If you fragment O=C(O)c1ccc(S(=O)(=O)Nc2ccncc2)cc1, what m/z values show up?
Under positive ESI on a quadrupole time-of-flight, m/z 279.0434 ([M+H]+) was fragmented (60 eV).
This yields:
large: 67.042,94.053 [C5H6N2+]
medium: 93.045 [C5H5N2+]
small: 65.039,79.042 [C5H5N+]
CCS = 165.4
